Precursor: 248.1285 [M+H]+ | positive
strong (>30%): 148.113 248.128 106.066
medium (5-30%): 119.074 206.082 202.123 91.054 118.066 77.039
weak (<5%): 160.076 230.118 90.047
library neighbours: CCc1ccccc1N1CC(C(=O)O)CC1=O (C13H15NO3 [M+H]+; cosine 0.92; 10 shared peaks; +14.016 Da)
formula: C14H17NO3
precursor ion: C14H18NO3+
fragments: 206.082 C11H12NO3+; 202.123 C13H16NO+; 148.113 C10H14N+; 119.074 C8H9N+; 118.066 C8H8N+; 106.066 C7H8N+; 91.054 C7H7+; 77.039 C6H5+
neutral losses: C3H6 (propene) to 206.082; CH2O2 (formic acid (or H2O + CO)) to 202.123
smiles: CCCc1ccc(N2CC(C(=O)O)CC2=O)cc1
instrument: Bruker timsTOF Pro 2
collision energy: stepped 20/40/60 eV
ccs: 159.5
